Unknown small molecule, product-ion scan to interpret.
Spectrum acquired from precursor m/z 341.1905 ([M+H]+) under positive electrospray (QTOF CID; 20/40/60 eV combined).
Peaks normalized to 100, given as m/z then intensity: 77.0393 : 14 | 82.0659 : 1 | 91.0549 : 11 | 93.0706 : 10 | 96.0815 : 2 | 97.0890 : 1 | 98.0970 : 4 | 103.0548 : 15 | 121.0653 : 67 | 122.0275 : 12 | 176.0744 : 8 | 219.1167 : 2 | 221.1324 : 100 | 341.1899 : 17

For [M+H]+ the neutral molecule weighs 341.1905 - 1.0073 = 340.1832.
Exam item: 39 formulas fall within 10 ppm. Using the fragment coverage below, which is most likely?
C15H22F2N6O +2.7 ppm, 100%
C17H28N2O3S +3.4 ppm, 100%
C15H25FN6S -3.9 ppm, 100%
C18H21FN6 +6.0 ppm, 100%
Fragment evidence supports C17H28N2O3S and C18H21FN6 equally; accepted formula C17H28N2O3S at +3.4 ppm with RDBE 5.
Which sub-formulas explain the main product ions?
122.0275 C3H8NO2S+, loss of C14H21NO
121.0653 C8H9O+, loss of C9H20N2O2S
103.0548 C8H7+, loss of C9H22N2O3S
91.0549 C7H7+, loss of C10H22N2O3S; benzyl/tropylium
77.0393 C6H5+, loss of C11H24N2O3S; phenyl
Substructure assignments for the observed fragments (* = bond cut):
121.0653 *C(C)c1cccc(O)c1
103.0548 *c1cccc(C(*)C)c1
77.0393 *c1cccc(*)c1
Best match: CS(=O)(=O)N1CCCC(CN(CC)C(C)c2cccc(O)c2)C1 [C17H28N2O3S]
